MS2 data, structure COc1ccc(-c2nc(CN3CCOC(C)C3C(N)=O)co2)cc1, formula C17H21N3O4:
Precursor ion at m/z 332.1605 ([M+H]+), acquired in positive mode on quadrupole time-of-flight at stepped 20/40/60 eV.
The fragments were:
m/z: 77.0395 | I: 0.04
m/z: 79.0552 | I: 0.03
m/z: 89.0394 | I: 0.02
m/z: 90.0469 | I: 0.09
m/z: 103.0549 | I: 0.06
m/z: 105.0705 | I: 0.03
m/z: 117.0580 | I: 0.03
m/z: 118.0419 | I: 0.23
m/z: 133.0656 | I: 1.00
m/z: 135.0448 | I: 0.09
m/z: 145.0528 | I: 0.03
m/z: 160.0764 | I: 0.17
m/z: 188.0715 | I: 0.59
m/z: 287.1399 | I: 0.32
m/z: 332.1612 | I: 0.18
CCS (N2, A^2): 176.7
